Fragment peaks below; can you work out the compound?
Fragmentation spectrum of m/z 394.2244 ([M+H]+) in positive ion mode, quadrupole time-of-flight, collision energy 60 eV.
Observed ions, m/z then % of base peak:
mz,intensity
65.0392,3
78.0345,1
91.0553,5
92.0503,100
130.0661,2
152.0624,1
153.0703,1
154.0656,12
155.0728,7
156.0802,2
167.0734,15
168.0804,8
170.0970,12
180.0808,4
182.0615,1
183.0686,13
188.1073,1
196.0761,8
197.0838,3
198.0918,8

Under [M+H]+, neutral M equals 394.2244 - 1.0073 = 393.2171 Da.
Of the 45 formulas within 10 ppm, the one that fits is C22H27N5O2 (+1.6 ppm, RDBE 12).
Assign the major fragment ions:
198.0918 C13H12NO+, loss of C9H16N4O
196.0761 C13H10NO+, loss of C9H18N4O
170.0970 C12H12N+, loss of C10H16N4O2
168.0804 C12H10N+, loss of C10H18N4O2
167.0734 C12H9N+, loss of C10H19N4O2
155.0728 C11H9N+, loss of C11H19N4O2
154.0656 C11H8N+, loss of C11H20N4O2
92.0503 C6H6N+, loss of C16H22N4O2
91.0553 C7H7+, loss of C15H21N5O2; benzyl/tropylium
Compound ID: N,N-dimethyl-5-[1-({2-[(pyridin-3-yl)methoxy]phenyl}methyl)piperidin-3-yl]-1,2,4-oxadiazol-3-amine; molecular formula C22H27N5O2; SMILES CN(C)c1noc(C2CCCN(Cc3ccccc3OCc3cccnc3)C2)n1
